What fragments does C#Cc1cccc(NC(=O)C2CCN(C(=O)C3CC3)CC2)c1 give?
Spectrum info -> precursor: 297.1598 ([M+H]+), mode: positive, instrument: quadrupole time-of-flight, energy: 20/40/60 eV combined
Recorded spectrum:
69.0337	9
84.0808	30
94.0653	6
110.0591	2
112.0759	100
152.1073	20
168.0810	2
180.1023	34
229.1342	21
297.1602	17
Ion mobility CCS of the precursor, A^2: 176.4
